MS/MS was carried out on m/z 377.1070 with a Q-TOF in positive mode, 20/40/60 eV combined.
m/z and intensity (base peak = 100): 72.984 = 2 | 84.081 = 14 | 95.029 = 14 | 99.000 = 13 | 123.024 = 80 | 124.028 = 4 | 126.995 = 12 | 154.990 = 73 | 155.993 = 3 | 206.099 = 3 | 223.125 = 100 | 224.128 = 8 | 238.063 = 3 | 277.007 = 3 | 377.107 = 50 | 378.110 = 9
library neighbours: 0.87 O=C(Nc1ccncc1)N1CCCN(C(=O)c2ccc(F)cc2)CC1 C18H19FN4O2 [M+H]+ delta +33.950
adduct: [M+H]+
neutral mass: 376.0990
formula: C19H18ClFN2O3
precursor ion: C19H19ClFN2O3+
diagnostic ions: 84.081 = tetrahydropyridinium (piperidine type)
smiles: O=C(NC1CCN(C(=O)c2cc(Cl)ccc2O)CC1)c1ccc(F)cc1
